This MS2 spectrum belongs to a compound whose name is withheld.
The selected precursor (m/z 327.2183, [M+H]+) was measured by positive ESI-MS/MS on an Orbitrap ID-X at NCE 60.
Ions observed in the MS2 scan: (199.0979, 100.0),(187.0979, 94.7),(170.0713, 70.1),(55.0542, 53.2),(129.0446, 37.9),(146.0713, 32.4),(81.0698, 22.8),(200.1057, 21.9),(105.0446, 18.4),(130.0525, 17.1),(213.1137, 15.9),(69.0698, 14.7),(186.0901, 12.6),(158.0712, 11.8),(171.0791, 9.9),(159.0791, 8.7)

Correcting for [M+H]+, the parent compound comes out at 327.2183 - 1.0073 = 326.2110 Da.
Neutral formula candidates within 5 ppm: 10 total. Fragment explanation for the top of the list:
C19H26N4O +1.1 ppm, 100%
C15H31FO6 +1.7 ppm, 21%
C9H24F2N10O +2.3 ppm, 66%
Final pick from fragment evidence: C19H26N4O, at +1.1 ppm, RDBE 9.
Candidate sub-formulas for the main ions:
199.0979 C11H11N4+, loss of C8H16O
187.0979 C10H11N4+, loss of C9H16O
170.0713 C10H8N3+, loss of C9H19NO
129.0446 C8H5N2+, loss of C11H22N2O
55.0542 C4H7+, loss of C15H20N4O
So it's Cc1nc(NCCC2CC(C)OC(C)C2)cc(-c2ccccn2)n1, which fits C19H26N4O.
